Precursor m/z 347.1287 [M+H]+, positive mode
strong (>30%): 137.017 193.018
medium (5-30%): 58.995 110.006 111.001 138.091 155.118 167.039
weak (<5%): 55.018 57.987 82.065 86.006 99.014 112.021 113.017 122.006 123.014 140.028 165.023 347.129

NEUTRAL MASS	346.1212
FORMULA	C15H18N6O2S
SMILES	O=C1CCC(NC(=O)Nc2cn[nH]c2-c2nccs2)C2(CCC2)N1
INSTRUMENT	Orbitrap ID-X, MSn scans merged into one pseudo-MS2
COLLISION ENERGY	stepped or merged NCE 15/20/40/60
